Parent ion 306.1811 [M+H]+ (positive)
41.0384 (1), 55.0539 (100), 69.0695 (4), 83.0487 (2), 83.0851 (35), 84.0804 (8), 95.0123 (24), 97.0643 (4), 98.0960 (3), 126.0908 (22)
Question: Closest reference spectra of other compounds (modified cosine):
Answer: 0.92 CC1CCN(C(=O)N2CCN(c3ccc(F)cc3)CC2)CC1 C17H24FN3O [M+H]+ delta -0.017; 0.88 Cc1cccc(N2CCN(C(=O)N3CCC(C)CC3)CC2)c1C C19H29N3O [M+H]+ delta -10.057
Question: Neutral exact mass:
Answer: 305.1739
Question: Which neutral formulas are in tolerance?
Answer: C16H23N3O3 (-0.4 ppm), C11H24ClN7O (+2.4 ppm), C10H24N7O2P (+3.0 ppm), C11H23F4N3O2 (+3.9 ppm), C9H20FN9O2 (+4.7 ppm); 8 CHNOPSFCl formulas within 5 ppm
Question: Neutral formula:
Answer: C16H23N3O3
Question: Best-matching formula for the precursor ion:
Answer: C16H24N3O3+
Question: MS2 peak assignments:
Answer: 95.0123 C5H3O2+; 83.0851 C6H11+; 55.0539 C4H7+
Question: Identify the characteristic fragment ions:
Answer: 84.0804 = tetrahydropyridinium (piperidine type)
Question: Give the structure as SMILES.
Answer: CC1CCN(C(=O)N2CCN(C(=O)c3ccco3)CC2)CC1
Question: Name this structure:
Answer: 1-(2-furoyl)-4-[(4-methyl-1-piperidinyl)carbonyl]piperazine
Question: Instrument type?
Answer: Orbitrap ID-X
Question: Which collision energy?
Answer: NCE 60
